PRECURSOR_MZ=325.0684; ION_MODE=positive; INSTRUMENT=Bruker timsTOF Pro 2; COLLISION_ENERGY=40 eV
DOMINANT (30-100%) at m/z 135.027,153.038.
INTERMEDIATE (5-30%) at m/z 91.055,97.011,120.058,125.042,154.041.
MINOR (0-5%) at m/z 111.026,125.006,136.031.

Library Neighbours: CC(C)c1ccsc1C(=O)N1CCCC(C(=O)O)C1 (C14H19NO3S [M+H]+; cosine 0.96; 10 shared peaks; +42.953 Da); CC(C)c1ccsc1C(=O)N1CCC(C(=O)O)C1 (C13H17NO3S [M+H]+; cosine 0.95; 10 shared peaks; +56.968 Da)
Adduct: [M+H]+
Neutral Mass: 324.0602
Formula: C14H16N2O3S2
Groups: ester, amide, methoxy, thiophene, thiazole
Smiles: COC(=O)Cc1csc(NC(=O)c2sccc2C(C)C)n1
